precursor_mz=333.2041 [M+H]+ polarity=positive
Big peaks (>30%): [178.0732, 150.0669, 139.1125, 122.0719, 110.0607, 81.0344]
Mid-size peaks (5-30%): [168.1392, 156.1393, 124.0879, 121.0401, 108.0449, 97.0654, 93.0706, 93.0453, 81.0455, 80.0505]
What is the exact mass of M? 332.1961
Molecular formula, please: C16H24N6O2
Any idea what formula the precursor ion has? C16H25N6O2+
Which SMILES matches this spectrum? CC1=C(C(=O)N2CC(C)(C)C2C2CCCO2)Cn2nnnc2N1C
Instrument: Bruker timsTOF Pro 2
Collision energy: 40 eV
CCS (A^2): 182.1
